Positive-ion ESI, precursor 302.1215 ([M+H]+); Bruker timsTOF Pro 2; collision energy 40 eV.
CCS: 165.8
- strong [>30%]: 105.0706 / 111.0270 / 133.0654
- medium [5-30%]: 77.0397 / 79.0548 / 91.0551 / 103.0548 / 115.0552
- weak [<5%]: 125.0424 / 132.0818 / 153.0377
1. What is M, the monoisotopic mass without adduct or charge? 301.1136
2. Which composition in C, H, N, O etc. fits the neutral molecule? C17H19NO2S
3. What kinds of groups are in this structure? amide, alcohol, benzene ring, thiophene
4. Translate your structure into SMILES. Cc1ccc(CCC(=O)NC2c3ccccc3CC2O)s1
